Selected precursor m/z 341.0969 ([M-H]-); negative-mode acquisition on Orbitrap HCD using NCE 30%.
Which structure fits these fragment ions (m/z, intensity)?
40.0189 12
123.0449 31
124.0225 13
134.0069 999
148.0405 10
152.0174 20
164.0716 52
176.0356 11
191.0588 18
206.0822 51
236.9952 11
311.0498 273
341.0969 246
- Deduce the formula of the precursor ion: C18H17N2O3S-
- Exercise: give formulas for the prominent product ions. 311.0498 C16H11N2O3S-; 206.0822 C11H12NO3-; 164.0716 C9H10NO2-; 134.0069 C7H4NS-; 123.0449 C7H7O2-
- Formula: C18H18N2O3S
- Double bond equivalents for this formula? 11
- Annotated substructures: amide; methoxy; benzene ring; thiazole
- Enter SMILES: COc1ccc(C(C)NC(=O)c2ccc3ncsc3c2)cc1OC
- Known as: N-[1-(3,4-dimethoxyphenyl)ethyl]-1,3-benzothiazole-6-carboxamide
